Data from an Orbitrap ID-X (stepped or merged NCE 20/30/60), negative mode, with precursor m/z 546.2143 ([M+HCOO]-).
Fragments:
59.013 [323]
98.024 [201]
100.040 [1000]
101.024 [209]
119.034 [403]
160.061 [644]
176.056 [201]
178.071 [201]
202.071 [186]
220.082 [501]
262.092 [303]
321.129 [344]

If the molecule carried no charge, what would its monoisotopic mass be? 501.2170
Proposed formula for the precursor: C19H36N3O15-
Identify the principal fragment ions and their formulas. 321.129 C12H21N2O8-; 220.082 C8H14NO6-; 160.061 C6H10NO4-; 119.034 C4H7O4-; 100.040 C4H6NO2-
Note: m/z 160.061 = C6H10NO4-
What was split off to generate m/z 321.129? C7H15NO7
Can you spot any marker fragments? 59.013 = acetate or sugar cross-ring ion
Formula: C18H35N3O13
Index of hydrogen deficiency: 3
What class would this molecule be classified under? Organic oxygen compounds > Organooxygen compounds > Carbohydrates and carbohydrate conjugates
NP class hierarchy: Carbohydrates / Polyols / Amino cyclitols
Does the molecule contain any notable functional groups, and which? alcohol, primary amine, glycoside
Proper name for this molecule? D-Glucosaminide
Which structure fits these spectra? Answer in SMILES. NC1C(OC2C(CO)OC(OC3C(CO)OC(O)C(N)C3O)C(N)C2O)OC(CO)C(O)C1O
Reported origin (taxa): Mycosphaerella pinodes
